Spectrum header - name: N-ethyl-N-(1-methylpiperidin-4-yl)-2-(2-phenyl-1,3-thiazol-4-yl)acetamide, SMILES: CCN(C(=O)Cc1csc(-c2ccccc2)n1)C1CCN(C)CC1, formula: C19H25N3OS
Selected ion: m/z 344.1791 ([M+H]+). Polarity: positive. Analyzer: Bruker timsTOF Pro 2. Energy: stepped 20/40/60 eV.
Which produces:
- over 30%: 98.097, 202.033, 344.180
- 5 to 30%: 70.066, 70.995, 104.050, 143.155, 174.037
- up to 5%: 96.081
CCS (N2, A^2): 181.8
